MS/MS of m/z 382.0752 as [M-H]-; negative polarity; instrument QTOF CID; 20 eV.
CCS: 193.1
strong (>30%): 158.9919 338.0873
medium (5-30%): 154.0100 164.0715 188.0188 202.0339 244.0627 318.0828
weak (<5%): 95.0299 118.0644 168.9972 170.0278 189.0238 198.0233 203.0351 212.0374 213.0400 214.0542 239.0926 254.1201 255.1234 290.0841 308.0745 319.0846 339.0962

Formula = C17H18FNO6S
Smiles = COc1ccc(CN(C)S(=O)(=O)c2ccc(F)c(C(=O)O)c2)cc1OC
